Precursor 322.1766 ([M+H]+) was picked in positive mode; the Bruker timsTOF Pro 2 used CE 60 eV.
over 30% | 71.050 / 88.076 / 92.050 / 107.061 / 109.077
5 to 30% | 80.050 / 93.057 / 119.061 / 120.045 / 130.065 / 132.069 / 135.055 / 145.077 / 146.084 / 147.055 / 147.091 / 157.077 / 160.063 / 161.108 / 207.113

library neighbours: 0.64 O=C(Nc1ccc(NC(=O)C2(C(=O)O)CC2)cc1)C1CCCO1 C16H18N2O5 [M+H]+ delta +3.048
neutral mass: 321.1689
formula: C16H23N3O4
smiles: C(=O)(Nc1ccc(NC(=O)C(N)C(C)OC)cc1)C1CCCO1
